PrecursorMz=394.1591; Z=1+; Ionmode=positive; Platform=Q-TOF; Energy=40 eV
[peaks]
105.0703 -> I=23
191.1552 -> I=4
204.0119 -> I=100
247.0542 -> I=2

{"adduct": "[M+H]+", "fragments": "204.0119 C10H6NO2S+, 191.1552 C12H19N2+, 105.0703 C8H9+", "formula": "C22H23N3O2S", "groups": "amide; tertiary amine; benzene ring; pyridine; piperazine; thiophene", "smiles": "Cc1ccccc1CN1CCN(C(=O)c2ccc(-c3cccs3)[nH]c2=O)CC1"}
